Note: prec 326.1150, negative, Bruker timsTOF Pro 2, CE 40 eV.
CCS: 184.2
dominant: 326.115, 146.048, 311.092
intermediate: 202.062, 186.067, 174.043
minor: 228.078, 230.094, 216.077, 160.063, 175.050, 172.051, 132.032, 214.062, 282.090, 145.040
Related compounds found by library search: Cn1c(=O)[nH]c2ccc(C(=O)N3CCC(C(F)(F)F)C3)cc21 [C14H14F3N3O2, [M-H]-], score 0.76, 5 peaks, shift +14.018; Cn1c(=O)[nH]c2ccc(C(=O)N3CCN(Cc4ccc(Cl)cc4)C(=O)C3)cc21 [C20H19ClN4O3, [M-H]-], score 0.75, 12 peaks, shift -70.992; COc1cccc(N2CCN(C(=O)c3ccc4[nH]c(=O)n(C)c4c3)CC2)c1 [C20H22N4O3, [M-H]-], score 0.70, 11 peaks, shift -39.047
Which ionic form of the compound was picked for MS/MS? [M-H]-
Formulas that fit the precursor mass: C17H17N3O4 (+1.1 ppm), C18H13N7 (-3.0 ppm), C15H16F3N3O2 (+8.6 ppm), C12H15F2N7O2 (-9.9 ppm); 52 CHNOPSFCl formulas within 10 ppm
Give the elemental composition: C17H17N3O4
Fragment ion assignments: 311.092 C16H13N3O4-; 202.062 C10H8N3O2-; 186.067 C10H8N3O-
Functional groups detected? amide; benzene ring; morpholine; furan; imidazole
Connectivity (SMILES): Cn1c(=O)[nH]c2ccc(C(=O)N3CCOC(c4ccco4)C3)cc21
Common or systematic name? 6-[2-(furan-2-yl)morpholine-4-carbonyl]-1-methyl-2,3-dihydro-1H-1,3-benzodiazol-2-one
